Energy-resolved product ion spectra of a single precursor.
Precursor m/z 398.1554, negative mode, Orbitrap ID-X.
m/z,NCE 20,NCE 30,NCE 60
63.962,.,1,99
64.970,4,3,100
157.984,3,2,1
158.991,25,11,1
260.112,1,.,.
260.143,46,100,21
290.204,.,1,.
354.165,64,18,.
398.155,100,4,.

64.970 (HO2S-) becomes the base peak at high energy, while 398.155 (C18H25FN3O4S-) holds that role at low energy.
Q: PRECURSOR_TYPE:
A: [M-H]-
Q: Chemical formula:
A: C18H26FN3O4S
Q: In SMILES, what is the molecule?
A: CN1CCCCC1CN1CCN(S(=O)(=O)c2cc(F)cc(C(=O)O)c2)CC1
Q: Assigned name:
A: 3-fluoro-5-({4-[(1-methylpiperidin-2-yl)methyl]piperazin-1-yl}sulfonyl)benzoic acid
